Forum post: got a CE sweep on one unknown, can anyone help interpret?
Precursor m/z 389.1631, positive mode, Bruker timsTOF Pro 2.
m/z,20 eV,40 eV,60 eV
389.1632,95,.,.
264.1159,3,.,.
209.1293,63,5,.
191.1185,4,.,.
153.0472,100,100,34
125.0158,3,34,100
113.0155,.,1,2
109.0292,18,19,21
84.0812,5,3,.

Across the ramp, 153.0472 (C9H10Cl+) is the base peak at the low end and 125.0158 (C7H6Cl+) at the high end.
1. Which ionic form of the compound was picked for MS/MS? [M+H]+
2. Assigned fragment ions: 209.1293 C11H17N2O2+; 153.0472 C9H10Cl+; 125.0158 C7H6Cl+; 109.0292 C6H5O2+
3. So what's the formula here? C21H25ClN2O3
4. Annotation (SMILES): Cc1occc1C(=O)NC1CCN(C(=O)C(C)(C)c2ccc(Cl)cc2)CC1
